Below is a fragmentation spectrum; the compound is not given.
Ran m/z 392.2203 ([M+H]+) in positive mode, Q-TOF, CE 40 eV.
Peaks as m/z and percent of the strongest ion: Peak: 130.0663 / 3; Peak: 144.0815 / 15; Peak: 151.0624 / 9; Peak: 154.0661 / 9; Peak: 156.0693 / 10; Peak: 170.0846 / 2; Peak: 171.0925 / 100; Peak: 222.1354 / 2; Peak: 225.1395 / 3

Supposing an [M+H]+ ion, M works out to 392.2203 - 1.0073 = 391.2130 Da.
Accurate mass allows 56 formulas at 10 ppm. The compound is C21H25N7O (+2.5 ppm, 13 rings plus double bonds).
Working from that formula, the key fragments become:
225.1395 C15H17N2+, loss of C6H9N5O
171.0925 C11H11N2+, loss of C10H15N5O
156.0693 C10H8N2+, loss of C11H18N5O
154.0661 C11H8N+, loss of C10H18N6O
151.0624 C6H7N4O+, loss of C15H19N3
Fragment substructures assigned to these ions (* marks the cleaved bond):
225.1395 *Cc1cnn(-c2ccccc2)c1CC(C)(C)C*
171.0925 *Cc1cnn(-c2ccccc2)c1C*
151.0624 *C(=O)c1nc2n(n1)CCCN2
Formula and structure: C21H25N7O; CC1(C)Cc2c(cnn2-c2ccccc2)CN(C(=O)c2nc3n(n2)CCCN3)C1
